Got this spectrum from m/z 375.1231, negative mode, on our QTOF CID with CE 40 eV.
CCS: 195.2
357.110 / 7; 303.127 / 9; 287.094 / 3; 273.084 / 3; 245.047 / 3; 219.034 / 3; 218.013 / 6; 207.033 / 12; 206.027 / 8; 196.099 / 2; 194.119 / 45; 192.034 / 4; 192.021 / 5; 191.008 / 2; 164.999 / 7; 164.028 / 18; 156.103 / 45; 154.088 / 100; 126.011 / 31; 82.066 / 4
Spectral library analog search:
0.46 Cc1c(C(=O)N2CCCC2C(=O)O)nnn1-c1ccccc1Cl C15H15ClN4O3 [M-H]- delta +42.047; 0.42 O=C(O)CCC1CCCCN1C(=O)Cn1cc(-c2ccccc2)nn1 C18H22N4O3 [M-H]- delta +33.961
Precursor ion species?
[M-H]-
Anyone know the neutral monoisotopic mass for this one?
376.1302
Formula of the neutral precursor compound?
C18H21ClN4O3
Which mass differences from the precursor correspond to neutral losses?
H2O (water) to 357.110
Translate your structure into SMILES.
Cc1c(C(=O)N2CCCC(CCC(=O)O)C2)nnn1-c1ccccc1Cl
